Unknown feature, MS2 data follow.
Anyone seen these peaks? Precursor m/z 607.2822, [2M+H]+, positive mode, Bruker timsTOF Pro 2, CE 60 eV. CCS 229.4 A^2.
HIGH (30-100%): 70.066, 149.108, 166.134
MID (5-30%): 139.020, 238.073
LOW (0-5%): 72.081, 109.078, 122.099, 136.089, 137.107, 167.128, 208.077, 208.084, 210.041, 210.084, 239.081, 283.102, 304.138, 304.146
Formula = C16H18FN3O2
Groups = amide, phenol, benzene ring, pyrrolidine, pyrazole, aryl fluoride
Smiles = Cc1c(C2CCCN2C(=O)c2c(O)cccc2F)cnn1C
